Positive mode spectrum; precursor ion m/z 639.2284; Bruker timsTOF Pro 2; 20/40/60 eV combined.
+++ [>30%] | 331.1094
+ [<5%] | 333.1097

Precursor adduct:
[2M+Na]+
Which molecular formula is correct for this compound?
C15H20N2O3S
Parent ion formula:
C30H40N4NaO6S2+
